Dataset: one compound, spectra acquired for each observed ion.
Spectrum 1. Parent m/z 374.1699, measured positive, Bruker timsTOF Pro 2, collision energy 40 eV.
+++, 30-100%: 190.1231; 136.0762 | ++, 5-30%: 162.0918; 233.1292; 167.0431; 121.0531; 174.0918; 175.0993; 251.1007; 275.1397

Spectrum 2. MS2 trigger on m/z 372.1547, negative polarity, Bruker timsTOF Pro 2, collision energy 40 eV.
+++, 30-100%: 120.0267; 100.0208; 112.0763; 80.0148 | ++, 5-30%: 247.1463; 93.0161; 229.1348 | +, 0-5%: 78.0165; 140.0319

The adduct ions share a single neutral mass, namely 373.1626 from 374.1699 as [M+H]+, 373.1620 from 372.1547 as [M-H]-.
Q: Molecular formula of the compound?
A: C17H22F3N3O3
Q: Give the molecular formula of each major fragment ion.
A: from the [M-H]- precursor, 229.1348 C14H17N2O-; 120.0267 C4H4F2NO-; 112.0763 C6H10NO-; 100.0208 C4H3FNO-; 93.0161 C3H3F2O-
Q: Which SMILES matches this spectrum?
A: FC(F)(F)CNC(=O)CC(=O)NC1CCN(c2ccccc2OC)CC1
Q: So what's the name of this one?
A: N'-[1-(2-methoxyphenyl)piperidin-4-yl]-N-(2,2,2-trifluoroethyl)propanediamide
